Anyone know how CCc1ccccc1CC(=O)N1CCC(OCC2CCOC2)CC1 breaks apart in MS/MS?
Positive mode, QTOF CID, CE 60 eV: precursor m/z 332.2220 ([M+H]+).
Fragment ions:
77.039 108 C6H5+
79.055 32 C6H7+
84.081 256 C5H10N+
91.055 644 C7H7+
93.071 56 C7H9+
103.055 157 C8H7+
104.062 109 C8H8+
115.055 86 C9H7+
117.070 381 C9H9+
119.086 999 C9H11+
